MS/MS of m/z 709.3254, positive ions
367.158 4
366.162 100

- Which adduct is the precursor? [2M+Na]+
- Proposed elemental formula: C19H22FN3O2
- Instrument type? Bruker timsTOF Pro 2
- CE: 20 eV
- CCS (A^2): 257.0
